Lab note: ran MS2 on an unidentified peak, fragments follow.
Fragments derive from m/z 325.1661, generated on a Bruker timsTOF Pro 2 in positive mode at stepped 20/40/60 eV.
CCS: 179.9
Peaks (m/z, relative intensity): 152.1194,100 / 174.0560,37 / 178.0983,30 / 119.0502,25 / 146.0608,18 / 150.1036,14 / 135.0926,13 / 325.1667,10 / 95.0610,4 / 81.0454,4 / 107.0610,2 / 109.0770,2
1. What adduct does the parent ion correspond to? [M+H]+
2. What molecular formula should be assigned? C18H20N4O2
3. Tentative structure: COc1ccc2[nH]c(C(=O)N3CCC(c4ccn[nH]4)CC3)cc2c1
